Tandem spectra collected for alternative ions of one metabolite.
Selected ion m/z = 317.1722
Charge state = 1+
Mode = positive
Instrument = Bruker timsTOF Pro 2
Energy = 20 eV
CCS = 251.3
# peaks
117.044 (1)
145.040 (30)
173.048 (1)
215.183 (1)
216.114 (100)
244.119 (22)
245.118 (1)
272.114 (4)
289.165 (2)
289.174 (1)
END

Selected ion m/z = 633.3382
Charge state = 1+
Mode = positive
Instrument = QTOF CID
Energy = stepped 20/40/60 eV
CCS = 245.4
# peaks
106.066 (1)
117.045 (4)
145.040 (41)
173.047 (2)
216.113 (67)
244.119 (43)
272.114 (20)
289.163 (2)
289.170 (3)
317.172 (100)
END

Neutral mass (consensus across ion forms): 316.1649 from 317.1722 as [M+H]+, 316.1655 from 633.3382 as [2M+H]+
Anyone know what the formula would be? C15H20N6O2. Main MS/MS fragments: from the [2M+H]+ precursor, 317.172 C15H21N6O2+, 272.114 C13H14N5O2+, 244.119 C12H14N5O+, 216.113 C12H14N3O+, 117.045 C7H5N2+. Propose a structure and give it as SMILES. CCNC(=O)C(NC(=O)c1cncc(-n2ccnn2)c1)C(C)C.
